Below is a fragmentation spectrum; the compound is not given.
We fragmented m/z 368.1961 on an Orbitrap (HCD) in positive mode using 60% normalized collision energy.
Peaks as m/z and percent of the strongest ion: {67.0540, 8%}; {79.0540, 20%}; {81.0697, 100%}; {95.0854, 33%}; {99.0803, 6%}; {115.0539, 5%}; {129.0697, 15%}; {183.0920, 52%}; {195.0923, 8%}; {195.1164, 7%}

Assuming [M+H]+, subtracting the adduct gives 368.1961 - 1.0073 = 367.1888 Da for the neutral.
25 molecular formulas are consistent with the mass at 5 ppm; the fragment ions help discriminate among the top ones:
C21H25N3O3 -2.1 ppm, 100%
C14H22FN9O2 +2.1 ppm, 100%
C19H24F3N3O +4.6 ppm, 100%
Tied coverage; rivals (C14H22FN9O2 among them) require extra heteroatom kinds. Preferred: C21H25N3O3, -2.1 ppm, RDBE 11.
Product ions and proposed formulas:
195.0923 C13H11N2+, loss of C8H15NO3
183.0920 C12H11N2+, loss of C9H15NO3
129.0697 C10H9+, loss of C11H17N3O3
115.0539 C9H7+, loss of C12H19N3O3
99.0803 C6H11O+, loss of C15H15N3O2
95.0854 C7H11+, loss of C14H15N3O3
81.0697 C6H9+, loss of C15H17N3O3
79.0540 C6H7+, loss of C15H19N3O3
67.0540 C5H7+, loss of C16H19N3O3
The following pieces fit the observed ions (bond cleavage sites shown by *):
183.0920 *c1ccc(-c2nc(*)c(C)nc2C)cc1
95.0854 *CC1CCC(*)CC1
81.0697 *C1CCC(*)CC1
Structure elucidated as Cc1nc(C)c(-c2ccc(C3CCC(CC(=O)O)CC3)cc2)nc1C(N)=O; its formula is C21H25N3O3.
